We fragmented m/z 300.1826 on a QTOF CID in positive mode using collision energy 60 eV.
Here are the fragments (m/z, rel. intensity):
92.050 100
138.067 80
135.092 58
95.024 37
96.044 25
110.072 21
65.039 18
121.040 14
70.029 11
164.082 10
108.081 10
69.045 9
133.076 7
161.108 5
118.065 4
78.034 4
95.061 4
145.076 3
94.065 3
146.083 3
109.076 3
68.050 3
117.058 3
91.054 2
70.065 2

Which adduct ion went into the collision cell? [M+H]+. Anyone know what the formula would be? C16H21N5O. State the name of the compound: 4-ethoxy-2-[4-(6-methylpyridin-2-yl)piperazin-1-yl]pyrimidine. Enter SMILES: CCOc1ccnc(N2CCN(c3cccc(C)n3)CC2)n1.
